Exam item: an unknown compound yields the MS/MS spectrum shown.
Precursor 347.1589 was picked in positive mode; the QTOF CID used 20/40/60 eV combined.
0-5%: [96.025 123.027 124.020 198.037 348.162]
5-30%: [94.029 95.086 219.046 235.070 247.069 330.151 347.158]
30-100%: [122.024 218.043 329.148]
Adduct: [M+H]+
Formula: C16H21F3N2O3
Smiles: C(=O)(NCC1(CO)CCCC1)c1cccnc1OC(C)C(F)(F)F
